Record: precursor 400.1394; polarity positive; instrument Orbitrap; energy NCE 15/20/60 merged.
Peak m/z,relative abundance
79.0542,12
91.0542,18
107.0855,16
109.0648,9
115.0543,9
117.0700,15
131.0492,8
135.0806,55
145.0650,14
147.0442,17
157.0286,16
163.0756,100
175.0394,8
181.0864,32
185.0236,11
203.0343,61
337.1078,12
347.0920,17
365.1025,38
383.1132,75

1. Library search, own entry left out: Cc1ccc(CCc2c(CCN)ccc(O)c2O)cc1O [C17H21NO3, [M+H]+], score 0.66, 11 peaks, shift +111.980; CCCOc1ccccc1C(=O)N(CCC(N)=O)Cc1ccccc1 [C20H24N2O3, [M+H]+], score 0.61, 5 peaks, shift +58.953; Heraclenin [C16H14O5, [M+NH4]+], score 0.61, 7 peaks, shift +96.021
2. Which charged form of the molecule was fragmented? [M+NH4]+
3. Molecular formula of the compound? C21H18O7
4. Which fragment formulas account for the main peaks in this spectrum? 383.1132 C21H19O7+, 203.0343 C11H7O4+, 163.0756 C10H11O2+
5. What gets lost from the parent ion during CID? H3N (ammonia from the adduct) to 383.1132
6. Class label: Furanocoumarins
7. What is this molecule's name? 2',3'-Epoxyindicolactone
8. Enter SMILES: CC1=CC(CC2(C)OC2COc2c3occc3cc3ccc(=O)oc23)OC1=O
